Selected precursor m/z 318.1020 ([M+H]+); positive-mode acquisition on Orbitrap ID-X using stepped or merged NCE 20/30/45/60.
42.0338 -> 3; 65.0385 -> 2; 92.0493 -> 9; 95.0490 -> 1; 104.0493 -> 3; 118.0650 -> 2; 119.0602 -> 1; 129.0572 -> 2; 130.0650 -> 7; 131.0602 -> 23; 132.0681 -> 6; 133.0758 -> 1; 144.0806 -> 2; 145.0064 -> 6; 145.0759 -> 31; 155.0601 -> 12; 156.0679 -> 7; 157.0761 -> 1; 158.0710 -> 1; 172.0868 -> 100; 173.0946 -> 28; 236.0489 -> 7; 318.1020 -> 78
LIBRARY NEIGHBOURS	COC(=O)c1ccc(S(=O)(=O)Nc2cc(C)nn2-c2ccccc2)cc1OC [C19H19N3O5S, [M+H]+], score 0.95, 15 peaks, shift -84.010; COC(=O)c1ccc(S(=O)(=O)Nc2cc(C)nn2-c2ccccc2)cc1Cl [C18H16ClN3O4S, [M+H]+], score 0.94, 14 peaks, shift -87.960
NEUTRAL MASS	317.0946
FORMULA	C14H15N5O2S
GROUPS	sulfonamide; benzene ring; pyrazole
SMILES	Cc1cc(NS(=O)(=O)c2cnn(C)c2)n(-c2ccccc2)n1
